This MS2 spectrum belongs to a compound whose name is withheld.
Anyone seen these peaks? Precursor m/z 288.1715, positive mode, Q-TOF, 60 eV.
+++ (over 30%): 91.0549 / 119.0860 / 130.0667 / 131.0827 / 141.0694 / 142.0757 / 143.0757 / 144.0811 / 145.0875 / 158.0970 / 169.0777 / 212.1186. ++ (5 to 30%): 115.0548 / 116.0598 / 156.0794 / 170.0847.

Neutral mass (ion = [M+H-H2O]+): 288.1715 + 17.0033 = 305.1748 Da.
Neutral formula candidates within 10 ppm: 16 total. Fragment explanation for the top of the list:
C13H24FN3O4 -1.0 ppm, 58%
C16H23N3O3 +2.8 ppm, 80%
C9H20FN9O2 +7.8 ppm, 78%
Result: C16H23N3O3 (+2.8 ppm, RDBE 7). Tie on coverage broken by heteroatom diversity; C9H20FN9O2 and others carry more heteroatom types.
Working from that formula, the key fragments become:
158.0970 C11H12N+, loss of C5H10N2O2
145.0875 C10H11N+, loss of C6H11N2O2
144.0811 C10H10N+, loss of C6H12N2O2
131.0827 C5H11N2O2+, loss of C11H11N
130.0667 C9H8N+, loss of C7H14N2O2
119.0860 C9H11+, loss of C7H11N3O2
91.0549 C7H7+, loss of C9H15N3O2
Which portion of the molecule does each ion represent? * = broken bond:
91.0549 *c1cccc(C)c1
Matched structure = 2-(2-{4-[(3-methylphenyl)amino]piperidin-1-yl}acetamido)acetic acid, C16H23N3O3, Cc1cccc(NC2CCN(CC(=O)NCC(=O)O)CC2)c1
